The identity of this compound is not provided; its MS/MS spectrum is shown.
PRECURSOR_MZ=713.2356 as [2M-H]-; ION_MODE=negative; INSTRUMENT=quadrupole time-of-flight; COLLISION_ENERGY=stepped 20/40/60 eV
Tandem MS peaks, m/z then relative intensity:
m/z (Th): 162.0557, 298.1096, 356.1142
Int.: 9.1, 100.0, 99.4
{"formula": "C19H19NO6", "smiles": "COc1ccc2c(c1)OCCN(C(=O)c1ccc(OCC(=O)O)cc1)C2", "name": "2-[4-(8-methoxy-2,3,4,5-tetrahydro-1,4-benzoxazepine-4-carbonyl)phenoxy]acetic acid"}
